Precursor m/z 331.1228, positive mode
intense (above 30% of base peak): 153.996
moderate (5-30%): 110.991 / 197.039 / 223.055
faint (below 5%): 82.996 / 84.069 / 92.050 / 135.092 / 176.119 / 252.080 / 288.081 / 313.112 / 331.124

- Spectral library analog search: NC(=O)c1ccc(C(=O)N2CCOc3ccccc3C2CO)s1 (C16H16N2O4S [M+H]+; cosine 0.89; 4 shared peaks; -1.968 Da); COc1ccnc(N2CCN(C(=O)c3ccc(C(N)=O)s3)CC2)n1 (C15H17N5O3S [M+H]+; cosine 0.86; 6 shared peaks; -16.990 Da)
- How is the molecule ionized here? [M+H]+
- Molecular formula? C16H18N4O2S
- Label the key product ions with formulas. 223.055 C10H11N2O2S+; 153.996 C6H4NO2S+; 135.092 C8H11N2+; 110.991 C5H3OS+; 92.050 C6H6N+
- Anyone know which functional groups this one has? amide; tertiary amine; pyridine; piperazine; thiophene
- Suggested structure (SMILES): NC(=O)c1ccc(C(=O)N2CCN(Cc3ccccn3)CC2)s1
- Which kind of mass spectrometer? Bruker timsTOF Pro 2
- Collision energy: 40 eV
- Collision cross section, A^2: 180.2
